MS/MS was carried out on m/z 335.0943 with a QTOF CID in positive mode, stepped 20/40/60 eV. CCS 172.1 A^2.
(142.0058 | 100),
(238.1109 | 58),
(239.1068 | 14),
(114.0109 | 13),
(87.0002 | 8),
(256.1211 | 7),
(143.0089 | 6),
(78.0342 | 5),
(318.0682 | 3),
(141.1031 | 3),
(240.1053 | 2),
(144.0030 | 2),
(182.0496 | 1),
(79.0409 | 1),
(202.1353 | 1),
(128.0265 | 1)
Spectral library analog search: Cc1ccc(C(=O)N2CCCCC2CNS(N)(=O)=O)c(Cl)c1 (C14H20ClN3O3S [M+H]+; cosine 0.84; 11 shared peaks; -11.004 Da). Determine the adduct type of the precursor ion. [M+H]+. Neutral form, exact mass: 334.0866. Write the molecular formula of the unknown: C12H19ClN4O3S. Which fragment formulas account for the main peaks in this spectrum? 256.1211 C12H19ClN3O+, 238.1109 C12H17ClN3+, 142.0058 C6H5ClNO+, 114.0109 C5H5ClN+, 78.0342 C5H4N+. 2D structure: Cn1cc(Cl)cc1C(=O)N1CCCCC1CNS(N)(=O)=O.
